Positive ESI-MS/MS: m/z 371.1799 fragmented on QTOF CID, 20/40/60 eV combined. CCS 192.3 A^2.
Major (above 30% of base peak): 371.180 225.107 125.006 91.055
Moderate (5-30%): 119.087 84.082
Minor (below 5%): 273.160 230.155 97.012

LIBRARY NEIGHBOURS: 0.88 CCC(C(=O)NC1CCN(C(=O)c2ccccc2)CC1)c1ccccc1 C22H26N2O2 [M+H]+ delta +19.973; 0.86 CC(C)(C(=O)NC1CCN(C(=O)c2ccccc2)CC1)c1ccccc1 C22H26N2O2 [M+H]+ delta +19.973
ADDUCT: [M+H]+
CANDIDATE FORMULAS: C19H31O3PS (-1.4 ppm), C21H26N2O2S (+3.0 ppm), C13H31ClN6S2 (-3.8 ppm), C17H30Cl2F2N2 (-7.5 ppm), C15H31FN2O3S2 (-9.2 ppm); 75 CHNOPSFCl formulas within 10 ppm
FORMULA: C21H26N2O2S
FRAGMENTS: 225.107 C11H17N2OS+; 125.006 C6H5OS+; 91.055 C7H7+
SMILES: CCC(C(=O)N1CCC(NC(=O)c2ccc(C)s2)CC1)c1ccccc1
